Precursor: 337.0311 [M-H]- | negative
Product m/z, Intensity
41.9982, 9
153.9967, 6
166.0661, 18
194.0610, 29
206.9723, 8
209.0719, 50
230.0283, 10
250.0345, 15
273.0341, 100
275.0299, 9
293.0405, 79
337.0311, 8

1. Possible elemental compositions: C11H18ClF3O2S2 (-1.5 ppm), C12H5F3N6O3 (+2.5 ppm), C8H19ClN2O6S2 (+3.2 ppm), C14H11FN2O5S (+3.3 ppm), C10H10N8O2S2 (+4.6 ppm); 58 CHNOPSFCl formulas within 5 ppm
2. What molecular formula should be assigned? C14H11FN2O5S
3. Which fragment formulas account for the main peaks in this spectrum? 293.0405 C13H10FN2O3S-; 273.0341 C13H9N2O3S-; 250.0345 C12H9FNO2S-; 230.0283 C12H8NO2S-; 41.9982 CNO-
4. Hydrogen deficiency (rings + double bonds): 10
5. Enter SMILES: NC(=O)c1ccccc1NS(=O)(=O)c1ccc(C(=O)O)cc1F
6. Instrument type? Orbitrap ID-X
7. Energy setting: NCE 30
